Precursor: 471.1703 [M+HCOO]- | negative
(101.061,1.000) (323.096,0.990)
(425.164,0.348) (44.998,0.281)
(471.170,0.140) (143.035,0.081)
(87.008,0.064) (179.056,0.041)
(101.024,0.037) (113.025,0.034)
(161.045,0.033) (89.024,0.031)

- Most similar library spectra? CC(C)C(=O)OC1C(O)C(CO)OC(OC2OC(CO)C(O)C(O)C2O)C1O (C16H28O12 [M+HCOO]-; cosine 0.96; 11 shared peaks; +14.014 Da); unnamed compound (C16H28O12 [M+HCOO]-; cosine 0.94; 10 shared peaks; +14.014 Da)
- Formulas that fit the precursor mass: C14H30N6O5S2 (+0.4 ppm), C17H30O12 (-3.8 ppm), C13H25F2N8O4P (+3.9 ppm), C18H28ClN6O2P (+4.9 ppm); 85 CHNOPSFCl formulas within 5 ppm
- Formula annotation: C17H30O12
- Annotate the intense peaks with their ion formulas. 425.164 C17H29O12-; 323.096 C12H19O10-; 101.061 C5H9O2-
- Can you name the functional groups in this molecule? ester, alcohol, glycoside
- Output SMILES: C(C)C(C)C(=O)OC1C(OC2OC(CO)C(O)C(O)C2O)OC(CO)C(O)C1O
- MS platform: Orbitrap ID-X
- Collision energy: NCE 20%
